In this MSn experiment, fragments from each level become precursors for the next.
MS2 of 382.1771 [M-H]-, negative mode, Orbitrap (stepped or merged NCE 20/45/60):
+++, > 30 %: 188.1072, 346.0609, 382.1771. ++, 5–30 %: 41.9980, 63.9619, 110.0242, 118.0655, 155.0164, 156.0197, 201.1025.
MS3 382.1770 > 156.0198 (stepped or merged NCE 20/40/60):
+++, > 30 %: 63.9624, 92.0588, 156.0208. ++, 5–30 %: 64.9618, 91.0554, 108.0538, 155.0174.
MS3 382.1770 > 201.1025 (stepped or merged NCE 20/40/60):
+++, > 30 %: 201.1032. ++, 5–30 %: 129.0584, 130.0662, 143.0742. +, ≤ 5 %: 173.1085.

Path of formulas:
C21H24N3O4- -(C9H11NO3)-> C12H13N2O-
1. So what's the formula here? C21H25N3O4
2. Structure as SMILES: CCCC(=O)Nc1ccc2c(c1)CN(C(=O)c1ccco1)C(C(=O)N(C)C)C2
3. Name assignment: 7-BUTANAMIDO-2-(FURAN-2-CARBONYL)-N,N-DIMETHYL-1,2,3,4-TETRAHYDROISOQUINOLINE-3-CARBOXAMIDE
